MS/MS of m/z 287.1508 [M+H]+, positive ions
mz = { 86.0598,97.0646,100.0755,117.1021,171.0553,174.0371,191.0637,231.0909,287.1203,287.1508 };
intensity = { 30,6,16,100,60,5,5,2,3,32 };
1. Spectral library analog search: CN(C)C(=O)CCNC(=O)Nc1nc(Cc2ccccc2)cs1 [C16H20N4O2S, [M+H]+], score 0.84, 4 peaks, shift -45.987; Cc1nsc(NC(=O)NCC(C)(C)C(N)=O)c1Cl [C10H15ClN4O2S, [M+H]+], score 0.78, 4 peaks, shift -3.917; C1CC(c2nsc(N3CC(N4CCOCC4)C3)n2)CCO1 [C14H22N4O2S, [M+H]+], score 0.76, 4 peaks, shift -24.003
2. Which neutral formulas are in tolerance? C15H18N4O2 (+1.9 ppm), C12H19FN4O3 (-2.1 ppm), C11H23FO7 (+2.6 ppm), C15H26OS2 (+3.6 ppm); 12 CHNOPSFCl formulas within 5 ppm
3. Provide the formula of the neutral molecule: C15H18N4O2
4. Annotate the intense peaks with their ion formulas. 171.0553 C10H7N2O+, 117.1021 C5H13N2O+, 100.0755 C5H10NO+, 86.0598 C4H8NO+
5. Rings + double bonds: 9
6. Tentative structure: CC(=O)NCCN(C)C(=O)c1ccccc1-c1ncc[nH]1
7. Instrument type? Orbitrap ID-X
8. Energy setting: 20% (normalized)
